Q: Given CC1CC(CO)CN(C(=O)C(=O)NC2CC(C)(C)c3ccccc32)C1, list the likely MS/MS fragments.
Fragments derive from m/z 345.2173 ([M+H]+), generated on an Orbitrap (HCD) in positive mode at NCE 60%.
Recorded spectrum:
dominant [> 30 %]	117.0695 / 145.1008
intermediate [5–30 %]	67.0539 / 91.0539 / 95.0852 / 105.0695 / 112.1117 / 130.0773 / 143.0852
minor [≤ 5 %]	88.0389 / 115.0539 / 116.0617
